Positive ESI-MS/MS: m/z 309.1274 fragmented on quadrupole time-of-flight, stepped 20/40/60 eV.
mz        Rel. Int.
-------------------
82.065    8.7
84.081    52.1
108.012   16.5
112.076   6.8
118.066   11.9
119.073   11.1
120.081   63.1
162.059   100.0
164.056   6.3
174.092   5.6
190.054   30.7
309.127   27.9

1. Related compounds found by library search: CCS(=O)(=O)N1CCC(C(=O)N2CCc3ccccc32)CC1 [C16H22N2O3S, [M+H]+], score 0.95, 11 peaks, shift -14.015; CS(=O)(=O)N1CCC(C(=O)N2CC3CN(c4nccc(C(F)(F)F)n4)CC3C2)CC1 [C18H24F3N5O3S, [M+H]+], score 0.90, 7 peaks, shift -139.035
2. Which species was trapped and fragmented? [M+H]+
3. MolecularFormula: C15H20N2O3S
4. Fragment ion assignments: 190.054 C7H12NO3S+; 162.059 C6H12NO2S+; 120.081 C8H10N+; 108.012 C2H6NO2S+; 84.081 C5H10N+
5. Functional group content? amide, sulfonamide, benzene ring, piperidine
6. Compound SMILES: CS(=O)(=O)N1CCC(C(=O)N2CCc3ccccc32)CC1
